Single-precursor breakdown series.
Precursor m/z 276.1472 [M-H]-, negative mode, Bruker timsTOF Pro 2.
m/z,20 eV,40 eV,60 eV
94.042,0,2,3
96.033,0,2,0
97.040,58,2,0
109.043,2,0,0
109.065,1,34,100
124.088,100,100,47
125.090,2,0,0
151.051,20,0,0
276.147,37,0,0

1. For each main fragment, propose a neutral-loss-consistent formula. 151.051 C7H7N2O2-; 124.088 C6H10N3-; 97.040 C4H5N2O-
2. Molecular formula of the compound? C13H19N5O2
3. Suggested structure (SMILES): CCc1nc(CC)n(CCC(=O)Nc2cc(C)on2)n1
